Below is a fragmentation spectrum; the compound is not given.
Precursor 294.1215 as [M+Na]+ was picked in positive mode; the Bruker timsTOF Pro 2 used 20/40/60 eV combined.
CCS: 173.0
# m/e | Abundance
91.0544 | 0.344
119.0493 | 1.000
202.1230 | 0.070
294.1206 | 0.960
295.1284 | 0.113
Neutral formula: C15H17N3O2. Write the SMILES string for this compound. Cc1ccc(C(=O)N2CCCCC2c2ncon2)cc1.
